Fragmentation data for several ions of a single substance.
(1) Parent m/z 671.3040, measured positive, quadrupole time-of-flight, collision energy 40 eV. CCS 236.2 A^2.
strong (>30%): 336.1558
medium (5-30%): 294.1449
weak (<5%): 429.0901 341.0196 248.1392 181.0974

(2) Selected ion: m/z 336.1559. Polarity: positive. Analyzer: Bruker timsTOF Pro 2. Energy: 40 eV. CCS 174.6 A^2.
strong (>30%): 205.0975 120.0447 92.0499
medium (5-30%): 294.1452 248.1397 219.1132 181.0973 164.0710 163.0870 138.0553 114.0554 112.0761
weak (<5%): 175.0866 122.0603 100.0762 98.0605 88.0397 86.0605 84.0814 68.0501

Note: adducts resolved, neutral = 335.1484 from 671.3040 as [2M+H]+, 335.1486 from 336.1559 as [M+H]+.
{"formula": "C16H21N3O5", "fragments": "from the [M+H]+ precursor, 205.0975 C11H13N2O2+, 164.0710 C9H10NO2+, 138.0553 C7H8NO2+, 120.0447 C7H6NO+, 92.0499 C6H6N+", "smiles": "CC(=O)N(CC(=O)O)CC1CN(C(=O)c2cncc(C)c2)CCO1"}
